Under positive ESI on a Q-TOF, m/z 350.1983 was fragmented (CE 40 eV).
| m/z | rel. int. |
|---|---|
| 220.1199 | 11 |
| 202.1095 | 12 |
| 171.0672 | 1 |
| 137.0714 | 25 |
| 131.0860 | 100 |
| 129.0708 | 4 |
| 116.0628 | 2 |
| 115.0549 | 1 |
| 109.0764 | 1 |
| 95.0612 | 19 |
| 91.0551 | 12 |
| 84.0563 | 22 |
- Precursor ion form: [M+H]+
- Which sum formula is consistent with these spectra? C20H23N5O
- What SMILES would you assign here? Cn1nccc1CCC(=O)Nc1ccnn1C1CCCc2ccccc21
- What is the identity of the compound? 3-(1-methyl-1H-pyrazol-5-yl)-N-[1-(1,2,3,4-tetrahydronaphthalen-1-yl)-1H-pyrazol-5-yl]propanamide
